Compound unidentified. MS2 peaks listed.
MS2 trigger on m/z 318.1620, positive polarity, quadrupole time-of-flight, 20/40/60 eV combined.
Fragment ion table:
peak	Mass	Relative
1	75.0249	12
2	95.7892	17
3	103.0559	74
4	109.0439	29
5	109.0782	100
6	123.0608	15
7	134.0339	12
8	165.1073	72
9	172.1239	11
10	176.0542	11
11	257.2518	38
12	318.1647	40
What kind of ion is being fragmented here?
[M+H]+
Q: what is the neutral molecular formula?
C17H20FN3O2
Report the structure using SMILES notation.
c1(OC)ccc(C(=O)NC(c2ccc(F)cc2)C(C)(C)C)nn1
